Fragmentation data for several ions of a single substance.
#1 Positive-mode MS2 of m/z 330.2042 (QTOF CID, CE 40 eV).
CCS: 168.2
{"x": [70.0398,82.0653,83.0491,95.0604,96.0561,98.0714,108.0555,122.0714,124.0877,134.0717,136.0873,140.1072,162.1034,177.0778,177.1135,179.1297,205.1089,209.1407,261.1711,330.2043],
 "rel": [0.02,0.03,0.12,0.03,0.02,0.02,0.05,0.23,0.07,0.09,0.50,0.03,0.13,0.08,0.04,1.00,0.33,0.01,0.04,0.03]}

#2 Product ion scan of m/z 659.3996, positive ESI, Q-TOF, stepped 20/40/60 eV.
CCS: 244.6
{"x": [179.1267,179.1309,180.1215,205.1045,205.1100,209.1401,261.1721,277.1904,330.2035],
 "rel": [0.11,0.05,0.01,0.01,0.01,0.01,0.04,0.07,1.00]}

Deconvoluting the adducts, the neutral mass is 329.1969 from 330.2042 as [M+H]+; 329.1962 from 659.3996 as [2M+H]+.
1. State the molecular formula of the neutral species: C16H23N7O
2. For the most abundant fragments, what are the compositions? from the [2M+H]+ precursor, 330.2035 C16H24N7O+; 261.1721 C14H21N4O+; 179.1309 C9H15N4+
3. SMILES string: C1CCN(C(=O)C(C(C)C)n2cncn2)CCN1c1cccnn1
